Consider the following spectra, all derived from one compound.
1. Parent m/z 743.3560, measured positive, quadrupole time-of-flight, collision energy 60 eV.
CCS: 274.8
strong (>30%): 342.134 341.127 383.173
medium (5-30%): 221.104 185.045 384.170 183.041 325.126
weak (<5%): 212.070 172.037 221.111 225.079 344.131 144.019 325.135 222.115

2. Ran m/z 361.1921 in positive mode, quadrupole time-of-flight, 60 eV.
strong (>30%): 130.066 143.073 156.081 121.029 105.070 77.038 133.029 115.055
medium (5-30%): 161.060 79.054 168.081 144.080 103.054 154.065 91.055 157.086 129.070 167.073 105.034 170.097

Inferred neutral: 360.1834 from 743.3560 as [2M+Na]+; 360.1848 from 361.1921 as [M+H]+
Question: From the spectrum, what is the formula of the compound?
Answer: C23H24N2O2
Question: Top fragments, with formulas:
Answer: from the [M+H]+ precursor, 156.081 C11H10N+, 143.073 C10H9N+, 130.066 C9H8N+, 121.029 C7H5O2+, 105.070 C8H9+
Question: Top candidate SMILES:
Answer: C=CCOc1ccccc1C(=O)N1CCC(c2c[nH]c3ccccc23)CC1
Question: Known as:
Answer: 3-{1-[2-(prop-2-en-1-yloxy)benzoyl]piperidin-4-yl}-1H-indole
